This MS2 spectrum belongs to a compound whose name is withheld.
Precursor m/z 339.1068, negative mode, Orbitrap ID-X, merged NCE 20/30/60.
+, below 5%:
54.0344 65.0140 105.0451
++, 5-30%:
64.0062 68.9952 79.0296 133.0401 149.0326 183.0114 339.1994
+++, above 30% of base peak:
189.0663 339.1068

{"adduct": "[M-H]-", "formula": "C15H15F3N4O2", "smiles": "Cn1nc(C(F)(F)F)cc1C(=O)Nc1ccc(NC(=O)CC)cc1"}
